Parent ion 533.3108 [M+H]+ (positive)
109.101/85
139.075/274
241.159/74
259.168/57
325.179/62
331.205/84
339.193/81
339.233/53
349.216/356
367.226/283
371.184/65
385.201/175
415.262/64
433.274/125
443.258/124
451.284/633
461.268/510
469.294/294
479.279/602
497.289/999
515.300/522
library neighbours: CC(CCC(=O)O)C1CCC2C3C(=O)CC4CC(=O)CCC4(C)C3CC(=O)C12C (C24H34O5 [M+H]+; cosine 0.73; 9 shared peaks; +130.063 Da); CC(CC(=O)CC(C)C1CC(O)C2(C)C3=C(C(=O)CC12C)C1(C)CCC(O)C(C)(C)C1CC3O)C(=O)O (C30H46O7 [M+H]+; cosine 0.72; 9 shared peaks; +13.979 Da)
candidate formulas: C30H44O8 (-0.2 ppm), C27H44F3N2O3P (-1.2 ppm), C24H45N4O7P (+1.8 ppm), C23H41FN6O7 (+2.7 ppm); 103 CHNOPSFCl formulas within 5 ppm
formula: C30H44O8
precursor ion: C30H45O8+
rdbe: 9
np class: Terpenoids; Triterpenoids
groups: carboxylic acid; ketone; alcohol; steroid-type tetracycle
name: Ganoderic Acid G
smiles: CC(CC(=O)CC(C)C1CC(=O)C2(C)C3=C(C(=O)C(O)C12C)C1(C)CCC(O)C(C)(C)C1CC3O)C(=O)O
main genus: Ganoderma
instrument: Orbitrap ID-X
collision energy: 20% (normalized)
